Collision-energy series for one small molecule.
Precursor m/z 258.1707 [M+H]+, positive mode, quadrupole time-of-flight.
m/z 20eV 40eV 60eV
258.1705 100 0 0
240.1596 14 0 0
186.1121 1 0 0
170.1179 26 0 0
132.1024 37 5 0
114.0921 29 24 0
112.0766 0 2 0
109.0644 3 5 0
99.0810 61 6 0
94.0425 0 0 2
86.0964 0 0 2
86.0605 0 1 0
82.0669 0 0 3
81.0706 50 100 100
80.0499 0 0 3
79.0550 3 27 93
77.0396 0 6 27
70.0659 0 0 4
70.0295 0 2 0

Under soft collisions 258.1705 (C13H24NO4+) leads; under hard collisions 81.0706 (C6H9+) leads.
Fragments: 240.1596 C13H22NO3+, 170.1179 C9H16NO2+, 132.1024 C6H14NO2+, 114.0921 C6H12NO+, 99.0810 C6H11O+, 81.0706 C6H9+, 79.0550 C6H7+, 77.0396 C6H5+
Formula: C13H23NO4
Smiles: CCC1CCC(C(=O)N2CCOC(C(C)O)C2)O1
